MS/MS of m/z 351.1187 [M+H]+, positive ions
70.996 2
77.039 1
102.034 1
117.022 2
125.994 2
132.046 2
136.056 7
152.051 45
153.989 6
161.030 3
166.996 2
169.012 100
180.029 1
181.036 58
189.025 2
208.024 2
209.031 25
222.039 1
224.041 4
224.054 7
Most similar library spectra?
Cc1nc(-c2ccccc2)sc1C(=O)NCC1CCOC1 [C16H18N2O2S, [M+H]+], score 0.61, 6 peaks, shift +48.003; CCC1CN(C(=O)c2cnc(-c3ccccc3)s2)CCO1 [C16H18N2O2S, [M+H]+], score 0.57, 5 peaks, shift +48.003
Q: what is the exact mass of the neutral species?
350.1100
Determine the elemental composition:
C17H19FN2O3S
Major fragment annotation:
224.054 C11H11FNOS+; 224.041 C10H9FN2OS+; 209.031 C10H8FNOS+; 181.036 C9H8FNS+
What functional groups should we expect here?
amide; alcohol; methoxy; benzene ring; thiazole; aryl fluoride
Structure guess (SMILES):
COc1ccc(-c2nc(C)c(C(=O)NCC(O)C3CC3)s2)c(F)c1
Which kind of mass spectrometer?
Bruker timsTOF Pro 2
CE:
60 eV
